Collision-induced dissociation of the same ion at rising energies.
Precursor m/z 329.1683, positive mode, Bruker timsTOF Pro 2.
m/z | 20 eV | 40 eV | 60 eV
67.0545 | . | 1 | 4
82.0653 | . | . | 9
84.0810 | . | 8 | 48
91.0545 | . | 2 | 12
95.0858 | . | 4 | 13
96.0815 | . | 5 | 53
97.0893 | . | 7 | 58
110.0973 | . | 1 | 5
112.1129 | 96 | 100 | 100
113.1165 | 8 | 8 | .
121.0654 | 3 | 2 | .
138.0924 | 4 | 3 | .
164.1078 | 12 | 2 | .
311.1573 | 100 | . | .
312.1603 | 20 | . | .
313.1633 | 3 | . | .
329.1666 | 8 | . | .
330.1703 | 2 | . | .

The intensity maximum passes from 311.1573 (C16H21F2N2O2+) at low energy to 112.1129 (C7H14N+) at high energy.
Ion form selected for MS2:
[M+H]+
Top-ranked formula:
C16H22F2N2O3
In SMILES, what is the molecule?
CC(C)(O)C1CCCN1C(=O)NCCOc1ccc(F)cc1F
